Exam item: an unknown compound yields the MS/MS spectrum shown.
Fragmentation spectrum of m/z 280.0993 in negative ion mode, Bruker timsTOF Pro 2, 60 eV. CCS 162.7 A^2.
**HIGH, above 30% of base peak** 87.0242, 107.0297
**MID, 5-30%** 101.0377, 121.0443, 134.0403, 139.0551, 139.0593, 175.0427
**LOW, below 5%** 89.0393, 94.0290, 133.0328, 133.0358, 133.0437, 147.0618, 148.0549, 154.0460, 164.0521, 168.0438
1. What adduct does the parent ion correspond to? [M-H]-
2. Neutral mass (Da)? 281.1063
3. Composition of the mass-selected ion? C14H15FNO4-
4. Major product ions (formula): 134.0403 C8H5FN-, 121.0443 C8H6F-, 107.0297 C7H4F-, 101.0377 C8H5-, 87.0242 C7H3-
5. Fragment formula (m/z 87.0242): C7H3-
6. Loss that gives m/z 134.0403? C6H10O4
7. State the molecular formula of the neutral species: C14H16FNO4
8. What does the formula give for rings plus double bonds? 7
9. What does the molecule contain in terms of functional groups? carboxylic acid, amide, methoxy, benzene ring, aryl fluoride
10. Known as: 2-{N-cyclopropyl-1-[4-fluoro-3-(methoxymethyl)phenyl]formamido}acetic acid
11. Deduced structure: COCc1cc(C(=O)N(CC(=O)O)C2CC2)ccc1F
